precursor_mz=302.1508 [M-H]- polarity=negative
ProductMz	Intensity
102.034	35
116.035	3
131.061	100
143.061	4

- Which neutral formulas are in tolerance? C16H21N3O3 (-0.7 ppm), C13H25ClF3NO (+1.3 ppm), C13H22FN3O4 (-4.5 ppm), C14H18FN7 (-8.9 ppm), C16H21F4N (-9.7 ppm); 22 CHNOPSFCl formulas within 10 ppm
- Molecular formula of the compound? C16H21N3O3
- Calculated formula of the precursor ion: C16H20N3O3-
- Peak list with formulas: 143.061 C9H7N2-; 131.061 C8H7N2-; 116.035 C4H6NO3-; 102.034 C7H4N-
- Structure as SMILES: Cn1nc(C(=O)N(CC(=O)O)CC(C)(C)C)c2ccccc21
- Which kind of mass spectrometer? Bruker timsTOF Pro 2
- Energy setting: 40 eV
- Collision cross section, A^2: 187.1
